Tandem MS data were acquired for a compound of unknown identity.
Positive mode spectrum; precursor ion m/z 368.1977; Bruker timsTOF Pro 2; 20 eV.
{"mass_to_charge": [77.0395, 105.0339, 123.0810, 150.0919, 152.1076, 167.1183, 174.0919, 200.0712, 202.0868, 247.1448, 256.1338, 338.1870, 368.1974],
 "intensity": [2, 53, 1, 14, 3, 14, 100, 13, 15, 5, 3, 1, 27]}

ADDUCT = [M+H]+
FORMULA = C21H25N3O3
SMILES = O=C(c1ccccc1)N1CCCC1c1nc(C2CCOC3(CCC3)C2)no1
